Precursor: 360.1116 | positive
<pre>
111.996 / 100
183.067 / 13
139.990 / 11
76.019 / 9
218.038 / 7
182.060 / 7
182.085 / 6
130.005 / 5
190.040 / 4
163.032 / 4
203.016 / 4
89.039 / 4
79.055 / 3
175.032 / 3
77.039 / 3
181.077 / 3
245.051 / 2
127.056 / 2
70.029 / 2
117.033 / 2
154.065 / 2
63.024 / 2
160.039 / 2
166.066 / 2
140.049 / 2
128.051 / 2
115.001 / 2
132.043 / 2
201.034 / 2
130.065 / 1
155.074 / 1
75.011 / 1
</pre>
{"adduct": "[M+H]+", "formula": "C18H18ClN3O3", "precursor_ion": "C18H19ClN3O3+", "fragments": "139.990 C6H3ClNO+; 111.996 C5H3ClN+; 76.019 C5H2N+", "smiles": "Cc1ccc(NC(=O)c2ccc(Cl)cn2)cc1C(=O)N1CCOCC1", "instrument": "Bruker timsTOF Pro 2", "collision_energy": "60 eV", "ccs": "189.8"}
